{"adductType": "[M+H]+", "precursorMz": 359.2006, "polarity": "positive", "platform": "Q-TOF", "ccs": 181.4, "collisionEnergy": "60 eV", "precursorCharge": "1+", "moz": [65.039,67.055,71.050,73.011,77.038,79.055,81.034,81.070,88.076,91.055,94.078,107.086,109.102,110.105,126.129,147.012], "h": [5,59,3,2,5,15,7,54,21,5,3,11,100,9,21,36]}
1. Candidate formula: C17H30N2O4S
2. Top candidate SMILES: CCCC(=O)NCC1CCC(CNC(=O)C2CCCS2(=O)=O)CC1
